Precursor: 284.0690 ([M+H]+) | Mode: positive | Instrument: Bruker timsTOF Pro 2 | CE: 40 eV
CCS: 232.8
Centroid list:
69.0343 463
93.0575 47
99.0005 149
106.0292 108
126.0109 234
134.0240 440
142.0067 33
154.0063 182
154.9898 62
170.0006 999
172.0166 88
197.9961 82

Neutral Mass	283.0611
Precursor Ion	C13H15ClNO4+
Fragments	197.9961 C8H5ClNO3+; 172.0166 C7H7ClNO2+; 170.0006 C7H5ClNO2+; 154.0063 C7H5ClNO+; 134.0240 C7H4NO2+; 126.0109 C6H5ClN+; 106.0292 C6H4NO+; 69.0343 C4H5O+
Formula	C13H14ClNO4
Groups	carboxylic acid; amide; benzene ring; aryl chloride
Smiles	O=C(CC1CCOC1)Nc1ccc(Cl)c(C(=O)O)c1
